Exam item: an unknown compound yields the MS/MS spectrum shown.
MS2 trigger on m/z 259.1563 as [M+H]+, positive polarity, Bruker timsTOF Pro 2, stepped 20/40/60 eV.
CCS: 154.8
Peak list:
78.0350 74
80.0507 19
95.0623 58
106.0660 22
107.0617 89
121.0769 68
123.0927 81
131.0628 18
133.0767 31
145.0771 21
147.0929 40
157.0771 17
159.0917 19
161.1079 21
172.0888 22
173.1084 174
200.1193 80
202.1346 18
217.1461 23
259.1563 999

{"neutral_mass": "258.1481", "fragments": "173.1084 C11H13N2+; 123.0927 C7H11N2+; 107.0617 C6H7N2+", "formula": "C14H18N4O", "smiles": "Cc1nc(CC2CCCN(c3ccccn3)C2)no1"}
